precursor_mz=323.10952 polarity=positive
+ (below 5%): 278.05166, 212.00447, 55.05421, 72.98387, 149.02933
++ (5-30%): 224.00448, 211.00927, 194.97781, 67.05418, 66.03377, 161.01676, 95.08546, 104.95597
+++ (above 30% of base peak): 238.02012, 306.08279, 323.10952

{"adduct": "[M+H]+", "formula": "C15H19ClN4S", "neutral_losses": "H3N (ammonia) to 306.08279", "smiles": "CC(N)C1CCCN(c2ccc(-c3ccc(Cl)s3)nn2)C1", "instrument": "Orbitrap ID-X, MSn scans merged into one pseudo-MS2", "collision_energy": "NCE 20/30/40/60 merged"}
